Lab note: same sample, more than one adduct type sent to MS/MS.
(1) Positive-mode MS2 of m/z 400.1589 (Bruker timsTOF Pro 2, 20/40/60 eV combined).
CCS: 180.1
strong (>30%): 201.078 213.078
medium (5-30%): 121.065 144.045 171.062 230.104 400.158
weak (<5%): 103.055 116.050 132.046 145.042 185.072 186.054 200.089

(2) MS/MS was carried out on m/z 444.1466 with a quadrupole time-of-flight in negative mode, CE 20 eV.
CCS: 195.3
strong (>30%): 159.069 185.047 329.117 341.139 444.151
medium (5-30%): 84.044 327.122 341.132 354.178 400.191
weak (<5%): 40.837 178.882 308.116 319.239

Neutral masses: 399.1516 from 400.1589 as [M+H]+; 399.1484 from 444.1466 as [M+HCOO]-.
1. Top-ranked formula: C20H19F2N5O2
2. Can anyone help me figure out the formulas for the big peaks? from the [M+HCOO]- precursor, 185.047 C9H5N4O-
3. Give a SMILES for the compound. CC(NCc1nnc2n(C)c(=O)c3ccccc3n12)c1cccc(OC(F)F)c1
